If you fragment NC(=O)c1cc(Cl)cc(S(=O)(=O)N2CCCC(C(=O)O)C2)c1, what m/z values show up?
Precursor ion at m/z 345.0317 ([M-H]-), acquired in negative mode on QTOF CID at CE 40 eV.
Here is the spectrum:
peak_mz:148.0434 | intensity:8 | label:C5H10NO2S- / peak_mz:174.9625 | intensity:37 | label:C6H4ClO2S- / peak_mz:189.9740 | intensity:18 | label:C6H5ClNO2S- / peak_mz:194.0753 | intensity:2 / peak_mz:232.9809 | intensity:4 | label:C7H6ClN2O3S- / peak_mz:258.0367 | intensity:100 | label:C11H13ClNO2S- / peak_mz:301.0430 | intensity:38 | label:C12H14ClN2O3S-
